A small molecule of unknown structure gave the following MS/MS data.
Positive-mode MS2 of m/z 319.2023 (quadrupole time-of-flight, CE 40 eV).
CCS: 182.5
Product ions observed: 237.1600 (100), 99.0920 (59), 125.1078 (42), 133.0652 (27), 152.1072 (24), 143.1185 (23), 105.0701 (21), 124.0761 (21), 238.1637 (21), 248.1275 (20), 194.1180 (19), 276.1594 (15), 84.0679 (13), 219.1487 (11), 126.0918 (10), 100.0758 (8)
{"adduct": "[M+H]+", "formula": "C18H26N2O3", "groups": "amide, alcohol, tertiary amine, benzene ring, piperazine", "smiles": "O=C(C1CCC1)N1CCN(CC(O)COc2ccccc2)CC1"}
